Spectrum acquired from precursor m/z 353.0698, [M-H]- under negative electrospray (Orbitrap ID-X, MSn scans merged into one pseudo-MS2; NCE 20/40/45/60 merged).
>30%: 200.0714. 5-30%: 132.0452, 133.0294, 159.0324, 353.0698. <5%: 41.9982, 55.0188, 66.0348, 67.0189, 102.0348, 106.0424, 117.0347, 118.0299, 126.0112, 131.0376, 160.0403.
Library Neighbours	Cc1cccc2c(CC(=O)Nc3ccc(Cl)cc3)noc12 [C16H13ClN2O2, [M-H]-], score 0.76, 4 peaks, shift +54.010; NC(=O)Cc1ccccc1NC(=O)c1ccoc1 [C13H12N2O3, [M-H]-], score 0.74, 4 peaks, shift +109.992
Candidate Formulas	C19H15ClN2O3 (-0.1 ppm), C13H18F3N2O2PS (-2.2 ppm), C17H19FO3S2 (+3.1 ppm), C13H15F4N2O3P (+4.1 ppm); 61 CHNOPSFCl formulas within 5 ppm
Formula	C19H15ClN2O3
Fragments	200.0714 C12H10NO2-, 132.0452 C8H6NO-, 126.0112 C6H5ClN-, 102.0348 C7H4N-
Smiles	O=C(Nc1cccc(Cl)c1)c1oc2ccccc2c1NC(=O)C1CC1
